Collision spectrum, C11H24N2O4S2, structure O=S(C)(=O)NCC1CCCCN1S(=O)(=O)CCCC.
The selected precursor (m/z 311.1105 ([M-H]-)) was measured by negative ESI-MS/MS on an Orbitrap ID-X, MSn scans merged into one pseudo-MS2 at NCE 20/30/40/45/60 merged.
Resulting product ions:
63.9624:221[O2S-] 64.9702:274[HO2S-] 78.9733:35[HNO2S-] 78.9859:195[CH3O2S-] 91.9812:220[CH2NO2S-] 93.9968:86[CH4NO2S-] 183.0121:34 191.0860:999[C7H15N2O2S-] 311.1103:121[C11H23N2O4S2-]
